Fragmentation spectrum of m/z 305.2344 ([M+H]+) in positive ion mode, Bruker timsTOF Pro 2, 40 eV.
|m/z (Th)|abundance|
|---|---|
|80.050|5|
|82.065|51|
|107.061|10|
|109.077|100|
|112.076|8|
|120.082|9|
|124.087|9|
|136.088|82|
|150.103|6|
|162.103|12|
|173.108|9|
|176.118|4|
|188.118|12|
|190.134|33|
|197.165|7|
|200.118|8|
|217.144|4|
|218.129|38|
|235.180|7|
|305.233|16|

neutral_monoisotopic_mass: 304.2263. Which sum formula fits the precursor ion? C17H29N4O+. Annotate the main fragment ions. 218.129 C12H16N3O+; 190.134 C11H16N3+; 136.088 C7H10N3+; 109.077 C6H9N2+; 82.065 C5H8N+. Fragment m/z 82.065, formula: C5H8N+. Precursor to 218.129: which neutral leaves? C5H13N. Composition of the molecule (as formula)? C17H28N4O. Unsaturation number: 6. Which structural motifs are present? amide; aniline nitrogen; piperidine. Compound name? 1-(3,6-dimethylpyrazin-2-yl)-N-(3-methylbutan-2-yl)piperidine-4-carboxamide. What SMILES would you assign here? CC(C)C(C)NC(=O)C1CCN(c2nc(C)cnc2C)CC1.
